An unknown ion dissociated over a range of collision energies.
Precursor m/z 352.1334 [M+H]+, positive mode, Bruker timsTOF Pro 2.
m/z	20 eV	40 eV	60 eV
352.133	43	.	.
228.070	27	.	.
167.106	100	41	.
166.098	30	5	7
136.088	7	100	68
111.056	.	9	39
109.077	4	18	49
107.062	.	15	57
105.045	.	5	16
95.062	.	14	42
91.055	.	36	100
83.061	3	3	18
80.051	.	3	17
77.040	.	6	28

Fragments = 228.070 C10H14NO3S+; 166.098 C8H12N3O+; 136.088 C7H10N3+; 111.056 C5H7N2O+; 109.077 C6H9N2+; 107.062 C6H7N2+; 105.045 C6H5N2+; 95.062 C5H7N2+
Formula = C16H21N3O4S
Smiles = COc1ccc(C)cc1S(=O)(=O)N1CCOC(c2cnn(C)c2)C1
